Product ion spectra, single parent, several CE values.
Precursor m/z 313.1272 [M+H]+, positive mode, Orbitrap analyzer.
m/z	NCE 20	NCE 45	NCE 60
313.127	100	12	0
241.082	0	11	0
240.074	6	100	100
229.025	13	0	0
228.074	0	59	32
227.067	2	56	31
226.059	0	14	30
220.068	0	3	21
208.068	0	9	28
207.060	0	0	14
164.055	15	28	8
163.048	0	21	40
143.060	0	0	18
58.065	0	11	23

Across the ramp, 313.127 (C14H16F3N4O+) is the base peak at the low end and 240.074 (C11H9F3N3+) at the high end.
{"fragments": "240.074 C11H9F3N3+, 228.074 C10H9F3N3+, 226.059 C10H7F3N3+, 220.068 C11H8F2N3+, 208.068 C10H8F2N3+, 207.060 C10H7F2N3+, 143.060 C9H7N2+, 58.065 C3H8N+", "formula": "C14H15F3N4O", "smiles": "CCNC(=O)CN(C)c1nc(C(F)(F)F)nc2ccccc12"}
